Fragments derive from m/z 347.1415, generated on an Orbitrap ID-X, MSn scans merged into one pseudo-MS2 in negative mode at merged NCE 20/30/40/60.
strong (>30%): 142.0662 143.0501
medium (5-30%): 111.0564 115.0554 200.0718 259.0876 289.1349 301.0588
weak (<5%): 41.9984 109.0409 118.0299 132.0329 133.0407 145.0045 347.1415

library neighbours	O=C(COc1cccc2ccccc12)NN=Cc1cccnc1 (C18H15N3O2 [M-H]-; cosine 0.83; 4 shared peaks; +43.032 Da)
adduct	[M-H]-
formula	C21H20N2O3
smiles	CCOc1cccc(C=NNC(=O)COc2ccc3ccccc3c2)c1
